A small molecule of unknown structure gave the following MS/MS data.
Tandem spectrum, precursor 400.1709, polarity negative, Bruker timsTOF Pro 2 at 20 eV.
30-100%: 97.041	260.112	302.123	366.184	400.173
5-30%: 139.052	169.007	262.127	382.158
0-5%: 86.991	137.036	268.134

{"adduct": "[M-H]-", "neutral_mass": "401.1773", "precursor_ion": "C21H26N3O3S-", "fragments": "302.123 C17H20NO2S-; 260.112 C15H18NOS-; 97.041 C4H5N2O-", "formula": "C21H27N3O3S", "rdbe": "10", "groups": "amide; thioether; benzene ring", "smiles": "C1CCCC(C(NC(=O)CSCC(=O)Nc2cc(C)on2)c2ccccc2)C1"}
